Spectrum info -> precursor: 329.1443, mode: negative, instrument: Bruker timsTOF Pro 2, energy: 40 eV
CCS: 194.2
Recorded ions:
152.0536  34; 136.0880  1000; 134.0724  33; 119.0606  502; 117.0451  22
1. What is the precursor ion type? [M-H]-
2. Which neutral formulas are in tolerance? C17H22N4OS (+0.4 ppm), C13H25ClF2N2O3 (-1.8 ppm), C12H17F3N8 (-3.8 ppm), C19H23ClN2O (+5.1 ppm); 46 CHNOPSFCl formulas within 10 ppm
3. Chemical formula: C17H22N4OS
4. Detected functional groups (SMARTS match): urea; thioether; benzene ring; pyrazole
5. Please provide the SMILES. CSc1ccccc1C(C)NC(=O)NC1CCCc2cn[nH]c21
